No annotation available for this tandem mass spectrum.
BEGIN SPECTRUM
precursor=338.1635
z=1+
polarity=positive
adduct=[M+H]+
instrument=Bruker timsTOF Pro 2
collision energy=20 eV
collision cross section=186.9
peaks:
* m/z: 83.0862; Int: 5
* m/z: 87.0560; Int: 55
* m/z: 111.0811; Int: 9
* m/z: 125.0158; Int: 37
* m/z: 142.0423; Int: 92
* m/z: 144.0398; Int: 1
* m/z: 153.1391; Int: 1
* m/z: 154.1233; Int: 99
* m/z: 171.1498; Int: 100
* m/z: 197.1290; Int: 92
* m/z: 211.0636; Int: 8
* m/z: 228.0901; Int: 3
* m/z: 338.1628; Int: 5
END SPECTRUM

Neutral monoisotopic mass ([M+H]+): 338.1635 - 1.0073 = 337.1562 Da
Accurate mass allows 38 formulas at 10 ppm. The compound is C17H24ClN3O2 (+1.5 ppm, 7 rings plus double bonds).
Sub-formulas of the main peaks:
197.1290 C10H17N2O2+, loss of C7H8ClN
171.1498 C9H19N2O+, loss of C8H6ClNO
154.1233 C9H16NO+, loss of C8H9ClN2O
142.0423 C7H9ClN+, loss of C10H16N2O2
87.0560 C3H7N2O+, loss of C14H18ClNO
Note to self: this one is O=C(CC1CCCC1)NCCNC(=O)NCc1ccccc1Cl, C17H24ClN3O2.
